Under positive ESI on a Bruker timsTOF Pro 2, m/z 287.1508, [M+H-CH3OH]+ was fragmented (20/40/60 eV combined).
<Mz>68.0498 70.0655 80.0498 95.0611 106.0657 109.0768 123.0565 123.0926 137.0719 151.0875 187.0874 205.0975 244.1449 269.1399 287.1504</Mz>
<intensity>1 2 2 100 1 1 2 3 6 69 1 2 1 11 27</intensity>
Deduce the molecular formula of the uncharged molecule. C16H22N4O3. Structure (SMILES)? COCc1ccc(C2CCCN2C(=O)NCc2cnn(C)c2)o1. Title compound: 2-[5-(methoxymethyl)furan-2-yl]-N-[(1-methyl-1H-pyrazol-4-yl)methyl]pyrrolidine-1-carboxamide.
